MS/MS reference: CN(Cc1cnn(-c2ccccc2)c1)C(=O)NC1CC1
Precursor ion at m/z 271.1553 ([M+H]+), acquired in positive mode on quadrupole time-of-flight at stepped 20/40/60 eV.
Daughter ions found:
S (>30%):
157.0766 [C10H9N2+] / 271.1557 [C15H19N4O+]
M (5-30%):
77.0393 [C6H5+] / 117.0585 / 128.0498 [C9H6N+] / 130.0659 / 145.0770 [C9H9N2+] / 188.1190 [C11H14N3+]
CCS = 168.4
